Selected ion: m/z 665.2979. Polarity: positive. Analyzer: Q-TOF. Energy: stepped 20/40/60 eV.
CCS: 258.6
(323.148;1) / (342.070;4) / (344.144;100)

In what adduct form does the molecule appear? [2M+Na]+
What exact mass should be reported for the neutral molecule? 321.1540
Formula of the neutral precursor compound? C18H21F2NO2
